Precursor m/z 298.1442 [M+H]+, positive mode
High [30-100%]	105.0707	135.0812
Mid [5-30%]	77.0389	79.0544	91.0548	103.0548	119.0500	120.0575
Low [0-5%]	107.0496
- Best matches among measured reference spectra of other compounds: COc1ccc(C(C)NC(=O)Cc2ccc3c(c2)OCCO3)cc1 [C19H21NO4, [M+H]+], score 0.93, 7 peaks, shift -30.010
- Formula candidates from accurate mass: C11H25ClN3O2P (-1.2 ppm), C18H19NO3 (+1.4 ppm), C10H23N3O5S (+3.6 ppm); 27 CHNOPSFCl formulas within 10 ppm
- Chemical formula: C18H19NO3
- PRECURSOR_FORMULA: C18H20NO3+
- List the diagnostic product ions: 91.0548 = benzyl/tropylium, 77.0389 = phenyl
- SMILES: C(CNC(=O)C1Cc2ccccc2O1)c1ccc(OC)cc1
- Instrument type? Bruker timsTOF Pro 2
- Energy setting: 40 eV
- Collision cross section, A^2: 168.9
